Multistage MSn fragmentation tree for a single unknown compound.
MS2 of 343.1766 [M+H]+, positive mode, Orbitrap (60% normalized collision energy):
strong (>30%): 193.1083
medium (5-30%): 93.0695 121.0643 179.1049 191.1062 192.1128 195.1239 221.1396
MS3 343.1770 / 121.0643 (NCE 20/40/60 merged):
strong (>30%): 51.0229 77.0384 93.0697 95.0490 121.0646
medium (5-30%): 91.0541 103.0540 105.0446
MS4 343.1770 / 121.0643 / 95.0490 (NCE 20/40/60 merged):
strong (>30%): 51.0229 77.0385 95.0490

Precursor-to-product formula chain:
C18H23N4O3+, minus C10H14N4O2 gives C8H9O+, minus C2H2 gives C6H7O+
What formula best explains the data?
C18H22N4O3
Q: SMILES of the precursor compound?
CC(Oc1ccccc1)C(=O)NCc1nccc(N2CCOCC2)n1
